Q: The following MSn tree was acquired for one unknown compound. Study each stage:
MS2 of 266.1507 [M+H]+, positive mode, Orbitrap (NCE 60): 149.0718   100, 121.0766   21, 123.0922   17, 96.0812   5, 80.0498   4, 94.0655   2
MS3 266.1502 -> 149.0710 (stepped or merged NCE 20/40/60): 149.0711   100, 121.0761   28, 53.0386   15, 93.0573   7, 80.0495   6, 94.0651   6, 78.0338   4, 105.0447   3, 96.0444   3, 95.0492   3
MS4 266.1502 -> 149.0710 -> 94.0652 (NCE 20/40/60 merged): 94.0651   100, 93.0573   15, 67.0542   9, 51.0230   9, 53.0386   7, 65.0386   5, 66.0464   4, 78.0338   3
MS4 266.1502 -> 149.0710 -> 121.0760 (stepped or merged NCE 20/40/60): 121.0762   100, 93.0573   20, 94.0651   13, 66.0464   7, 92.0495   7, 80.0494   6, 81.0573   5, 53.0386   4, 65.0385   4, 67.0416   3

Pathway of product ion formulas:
C13H20N3O3+ -(C5H11NO2)-> C8H9N2O+ -(C2HNO)-> C6H8N+
C13H20N3O3+ -(C5H11NO2)-> C8H9N2O+ -(CO)-> C7H9N2+
{"formula": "C13H19N3O3", "smiles": "Cc1ccc(NC(=O)NC2(CO)CCOC2)c(C)n1"}
